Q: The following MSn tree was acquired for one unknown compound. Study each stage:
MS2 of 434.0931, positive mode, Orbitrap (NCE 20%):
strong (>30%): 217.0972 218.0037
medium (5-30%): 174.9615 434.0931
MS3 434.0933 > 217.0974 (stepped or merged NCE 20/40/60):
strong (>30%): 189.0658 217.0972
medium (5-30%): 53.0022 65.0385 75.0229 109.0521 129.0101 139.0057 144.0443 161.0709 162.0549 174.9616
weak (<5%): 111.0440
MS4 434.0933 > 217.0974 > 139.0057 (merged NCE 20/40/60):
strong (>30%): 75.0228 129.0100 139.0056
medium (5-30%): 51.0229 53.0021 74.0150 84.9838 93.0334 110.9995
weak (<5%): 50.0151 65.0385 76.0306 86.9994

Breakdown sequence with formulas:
C20H21ClN3O4S+ -(C8H8ClNO2S)-> C12H13N2O2+
1. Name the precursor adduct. [M+H]+
2. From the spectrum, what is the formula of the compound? C20H20ClN3O4S
3. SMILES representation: CCOc1ccc(-c2ccc(OCCNS(=O)(=O)c3ccccc3Cl)nn2)cc1
